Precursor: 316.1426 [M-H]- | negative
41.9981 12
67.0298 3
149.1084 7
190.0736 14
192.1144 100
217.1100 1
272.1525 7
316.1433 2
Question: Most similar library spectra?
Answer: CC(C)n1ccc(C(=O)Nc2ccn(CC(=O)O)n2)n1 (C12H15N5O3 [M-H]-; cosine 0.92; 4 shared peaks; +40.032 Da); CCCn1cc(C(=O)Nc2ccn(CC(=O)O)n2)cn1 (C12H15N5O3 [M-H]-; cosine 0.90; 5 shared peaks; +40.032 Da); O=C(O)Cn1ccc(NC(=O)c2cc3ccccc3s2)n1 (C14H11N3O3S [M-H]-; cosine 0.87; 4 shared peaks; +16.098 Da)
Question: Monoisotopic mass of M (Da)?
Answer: 317.1488
Question: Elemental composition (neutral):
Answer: C15H19N5O3
Question: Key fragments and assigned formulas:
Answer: 272.1525 C14H18N5O-, 192.1144 C10H14N3O-, 190.0736 C8H8N5O-, 149.1084 C9H13N2-, 41.9981 CNO-
Question: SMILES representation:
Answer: O=C(O)Cn1ccc(NC(=O)c2cnn(C3CCCCC3)c2)n1
Question: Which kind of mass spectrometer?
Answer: Orbitrap ID-X
Question: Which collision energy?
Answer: NCE 30
